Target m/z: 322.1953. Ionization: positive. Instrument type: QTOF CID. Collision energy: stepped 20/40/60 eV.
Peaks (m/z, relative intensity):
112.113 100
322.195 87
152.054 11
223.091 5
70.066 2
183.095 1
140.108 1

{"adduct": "[M+H]+", "neutral_mass": "321.1875", "precursor_ion": "C17H28N3OS+", "fragments": "223.091 C11H15N2OS+, 152.054 C8H10NS+, 112.113 C7H14N+", "formula": "C17H27N3OS", "rdbe": "6", "groups": "amide; tertiary amine; piperidine; thiazole", "smiles": "CC1CCN(CC(=O)N(C)Cc2nc3c(s2)CCCC3)CC1"}
